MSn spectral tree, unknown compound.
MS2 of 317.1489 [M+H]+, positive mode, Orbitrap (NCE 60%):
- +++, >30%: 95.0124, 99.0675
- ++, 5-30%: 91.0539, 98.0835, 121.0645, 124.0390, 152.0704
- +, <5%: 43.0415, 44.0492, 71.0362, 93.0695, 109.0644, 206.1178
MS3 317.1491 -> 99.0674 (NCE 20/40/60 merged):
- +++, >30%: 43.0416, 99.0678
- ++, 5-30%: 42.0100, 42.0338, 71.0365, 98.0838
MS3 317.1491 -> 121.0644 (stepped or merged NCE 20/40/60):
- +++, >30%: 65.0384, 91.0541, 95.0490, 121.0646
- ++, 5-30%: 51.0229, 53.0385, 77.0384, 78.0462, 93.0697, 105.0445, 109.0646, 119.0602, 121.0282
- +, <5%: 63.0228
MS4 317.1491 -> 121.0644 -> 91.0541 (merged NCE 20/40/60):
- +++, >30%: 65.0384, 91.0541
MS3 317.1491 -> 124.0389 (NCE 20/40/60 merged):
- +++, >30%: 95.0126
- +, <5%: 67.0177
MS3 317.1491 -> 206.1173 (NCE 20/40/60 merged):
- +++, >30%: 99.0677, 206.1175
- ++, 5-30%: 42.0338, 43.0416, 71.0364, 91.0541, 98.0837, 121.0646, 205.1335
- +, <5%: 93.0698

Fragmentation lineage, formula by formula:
C17H21N2O4+ -(C12H12NO3)-> C5H9NO+
C17H21N2O4+ -(C9H12N2O3)-> C8H9O+ -(CH2O)-> C7H7+
C17H21N2O4+ -(C11H15NO2)-> C6H6NO2+
C17H21N2O4+ -(C5H5NO2)-> C12H16NO2+
1. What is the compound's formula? C17H20N2O4
2. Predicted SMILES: Cc1ccccc1OCC(=O)NCCCNC(=O)c1ccco1
